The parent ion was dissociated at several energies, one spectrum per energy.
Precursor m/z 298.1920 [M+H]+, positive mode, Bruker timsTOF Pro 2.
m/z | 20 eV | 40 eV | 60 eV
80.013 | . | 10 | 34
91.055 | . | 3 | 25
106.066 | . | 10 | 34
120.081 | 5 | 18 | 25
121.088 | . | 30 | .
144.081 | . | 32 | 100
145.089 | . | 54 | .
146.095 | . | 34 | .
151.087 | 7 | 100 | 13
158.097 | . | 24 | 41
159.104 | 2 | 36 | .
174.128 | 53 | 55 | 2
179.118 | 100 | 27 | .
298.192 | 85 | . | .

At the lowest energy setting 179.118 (C10H15N2O+) is the base peak; at the highest, 144.081 (C10H10N+) is.
1. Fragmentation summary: 179.118 C10H15N2O+; 174.128 C12H16N+; 159.104 C11H13N+; 158.097 C11H12N+; 151.087 C8H11N2O+; 146.095 C10H12N+; 145.089 C10H11N+; 144.081 C10H10N+
2. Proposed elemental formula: C18H23N3O
3. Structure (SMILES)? CCC1CN(C)c2ccccc2CN1C(=O)C1(C#N)CCC1
